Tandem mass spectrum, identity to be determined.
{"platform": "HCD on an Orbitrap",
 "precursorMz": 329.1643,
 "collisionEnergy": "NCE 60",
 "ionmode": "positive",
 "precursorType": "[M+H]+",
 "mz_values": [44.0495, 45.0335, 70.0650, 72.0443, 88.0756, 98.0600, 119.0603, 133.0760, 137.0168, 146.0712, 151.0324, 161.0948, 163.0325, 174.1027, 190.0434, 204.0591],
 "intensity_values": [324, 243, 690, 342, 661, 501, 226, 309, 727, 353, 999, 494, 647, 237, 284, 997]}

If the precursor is [M+H]+, then M = 329.1643 - 1.0073 = 328.1570 Da.
Mass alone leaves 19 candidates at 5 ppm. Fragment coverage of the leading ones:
C14H24N4O3S +0.3 ppm, 84%
C12H18F2N8O -0.4 ppm, 55%
C13H26ClFN2O4 +1.6 ppm, 50%
C9H19F3N8O2 -3.9 ppm, 43%
Under C14H24N4O3S, m/z 151.0324 reads as C7H7N2S+; under C12H18F2N8O it has no valid formula.
C14H24N4O3S was retained as the molecular formula: +0.3 ppm, RDBE 5, best fragment agreement.
Taking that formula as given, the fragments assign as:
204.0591 C10H10N3S+, loss of C4H15NO3
151.0324 C7H7N2S+, loss of C7H18N2O3
137.0168 C6H5N2S+, loss of C8H20N2O3
88.0756 C4H10NO+, loss of C10H15N3O2S
70.0650 C4H8N+, loss of C10H17N3O3S
The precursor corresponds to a C14H24N4O3S species with structure C1CN(c2ccncc2S(=O)(=O)NC(C)C)CCN1CCO.
